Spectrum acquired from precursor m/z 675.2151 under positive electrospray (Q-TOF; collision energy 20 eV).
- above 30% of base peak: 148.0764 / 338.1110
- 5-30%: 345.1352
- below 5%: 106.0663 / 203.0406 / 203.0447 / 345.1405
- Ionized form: [2M+H]+
- Which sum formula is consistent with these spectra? C16H14F3N3O2
- Substructures: amide; benzene ring; pyridine; trifluoromethyl
- Translate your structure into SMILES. CC(=O)Nc1ccc(CNC(=O)c2ccc(C(F)(F)F)cn2)cc1
